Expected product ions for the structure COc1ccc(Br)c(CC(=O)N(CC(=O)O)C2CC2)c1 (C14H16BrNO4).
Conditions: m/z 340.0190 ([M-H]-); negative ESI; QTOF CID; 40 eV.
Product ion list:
{78.9183, 11} = Br- | {86.0244, 6} = C3H4NO2- | {114.0554, 100} = C5H8NO2- | {209.9335, 4} = C8H3BrO2- | {224.9564, 5} = C9H6BrO2-
